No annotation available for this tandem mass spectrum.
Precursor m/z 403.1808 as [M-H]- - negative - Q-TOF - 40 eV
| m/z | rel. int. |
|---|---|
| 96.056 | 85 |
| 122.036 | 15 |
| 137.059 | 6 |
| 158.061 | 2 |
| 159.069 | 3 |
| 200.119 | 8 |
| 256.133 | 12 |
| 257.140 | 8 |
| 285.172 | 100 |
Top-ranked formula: C20H28N4O3S. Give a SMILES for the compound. CCN(CC(=O)Nc1cc(C)nn1C1CCS(=O)(=O)C1)c1ccc(C)cc1C.
